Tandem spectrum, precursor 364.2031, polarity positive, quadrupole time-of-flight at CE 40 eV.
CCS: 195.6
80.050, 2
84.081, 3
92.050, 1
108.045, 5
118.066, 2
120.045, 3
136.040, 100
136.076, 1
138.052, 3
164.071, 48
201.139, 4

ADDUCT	[M+H]+
FORMULA	C22H25N3O2
FRAGMENTS	201.139 C13H17N2+, 164.071 C9H10NO2+, 136.040 C7H6NO2+, 108.045 C6H6NO+
DIAGNOSTIC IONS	84.081 = tetrahydropyridinium (piperidine type)
SMILES	CCOc1nc(C)ccc1C(=O)N1CCC(c2c[nH]c3ccccc23)CC1
